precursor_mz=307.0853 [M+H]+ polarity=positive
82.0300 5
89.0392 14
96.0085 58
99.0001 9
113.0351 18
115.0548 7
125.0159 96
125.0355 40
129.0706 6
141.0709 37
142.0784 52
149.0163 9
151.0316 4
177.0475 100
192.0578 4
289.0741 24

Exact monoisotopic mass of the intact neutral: 306.0771
What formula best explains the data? C15H15ClN2O3
Key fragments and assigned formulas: 177.0475 C11H10Cl+; 125.0159 C7H6Cl+; 96.0085 C4H2NO2+
Are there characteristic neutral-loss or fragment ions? 125.0159 = chlorobenzyl
Which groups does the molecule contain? amide, alcohol, benzene ring, pyrrolidine, aryl chloride
Structure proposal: O=C(c1ccon1)N1CCC(O)(Cc2cccc(Cl)c2)C1
Instrument: Bruker timsTOF Pro 2
Energy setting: 20/40/60 eV combined
CCS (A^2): 168.4
